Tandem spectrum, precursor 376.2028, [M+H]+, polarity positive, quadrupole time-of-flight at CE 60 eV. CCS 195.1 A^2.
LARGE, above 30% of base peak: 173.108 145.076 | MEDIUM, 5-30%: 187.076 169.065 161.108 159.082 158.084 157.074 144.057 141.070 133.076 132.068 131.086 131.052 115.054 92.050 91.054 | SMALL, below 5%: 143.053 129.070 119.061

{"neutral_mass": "375.1947", "precursor_ion": "C23H26N3O2+", "fragments": "173.108 C11H13N2+; 145.076 C9H9N2+; 141.070 C11H9+", "formula": "C23H25N3O2", "rdbe": "13", "groups": "amide, benzene ring, imidazole", "smiles": "CCn1c(CCNC(=O)C2CC23CCOc2ccccc23)nc2ccccc21"}
